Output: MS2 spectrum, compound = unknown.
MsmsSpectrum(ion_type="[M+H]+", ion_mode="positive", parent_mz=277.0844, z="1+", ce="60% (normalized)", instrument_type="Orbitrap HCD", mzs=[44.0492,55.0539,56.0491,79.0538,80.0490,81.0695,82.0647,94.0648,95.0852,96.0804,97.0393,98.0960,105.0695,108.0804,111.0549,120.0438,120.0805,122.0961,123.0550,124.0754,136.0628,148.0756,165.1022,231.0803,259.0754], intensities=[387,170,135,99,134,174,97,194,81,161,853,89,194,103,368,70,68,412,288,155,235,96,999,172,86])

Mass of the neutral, [M+H]+ basis: 277.0844 - 1.0073 = 276.0771 Da
Formula: C10H16N2O5S, -3.1 ppm, RDBE 4 (one of 24 candidates at 5 ppm).
The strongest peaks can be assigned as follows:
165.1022 C9H13N2O+, loss of CH4O4S
136.0628 C7H8N2O+, loss of C3H9O4S
123.0550 C6H7N2O+, loss of C4H10O4S
122.0961 C8H12N+, loss of C2H5NO5S
111.0549 C5H7N2O+, loss of C5H10O4S
97.0393 C4H5N2O+, loss of C6H12O4S
44.0492 C2H6N+, loss of C8H11NO5S
Everything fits Biotin sulfone, C10H16N2O5S, SMILES O=C(O)CCCCC1C2NC(=O)NC2CS1(=O)=O.
Structural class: Organoheterocyclic compounds / Biotin and derivatives
